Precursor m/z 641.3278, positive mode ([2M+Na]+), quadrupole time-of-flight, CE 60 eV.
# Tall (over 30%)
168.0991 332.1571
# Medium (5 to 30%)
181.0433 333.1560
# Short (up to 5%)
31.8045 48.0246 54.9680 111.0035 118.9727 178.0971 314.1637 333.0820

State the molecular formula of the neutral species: C15H23N3O4. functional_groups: alcohol, methoxy, urea, pyridine. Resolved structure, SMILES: CCOC1CC(O)(CNC(=O)Nc2cc(C)cnc2OC)C1. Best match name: 3-[(3-ethoxy-1-hydroxycyclobutyl)methyl]-1-(2-methoxy-5-methylpyridin-3-yl)urea.
